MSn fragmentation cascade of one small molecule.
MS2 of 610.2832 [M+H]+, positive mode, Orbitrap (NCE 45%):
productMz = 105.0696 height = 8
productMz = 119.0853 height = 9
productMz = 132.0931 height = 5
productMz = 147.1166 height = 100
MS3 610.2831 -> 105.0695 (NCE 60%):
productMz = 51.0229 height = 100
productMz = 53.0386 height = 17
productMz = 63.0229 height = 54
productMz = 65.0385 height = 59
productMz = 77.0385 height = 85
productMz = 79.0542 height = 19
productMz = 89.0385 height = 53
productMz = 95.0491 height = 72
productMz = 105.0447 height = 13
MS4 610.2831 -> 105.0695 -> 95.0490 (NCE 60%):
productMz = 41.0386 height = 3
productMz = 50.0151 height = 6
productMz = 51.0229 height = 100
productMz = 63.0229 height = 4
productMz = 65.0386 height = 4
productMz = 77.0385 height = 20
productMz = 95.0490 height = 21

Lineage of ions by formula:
C35H40N5O3S+ -(C27H31N5O3S)-> C8H9+
{"formula": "C35H39N5O3S", "smiles": "CCn1c(CCCc2ccc(-c3ccc(NS(=O)(=O)c4ccccc4)cn3)cc2)nn(Cc2ccc(C(C)(C)C)cc2)c1=O"}
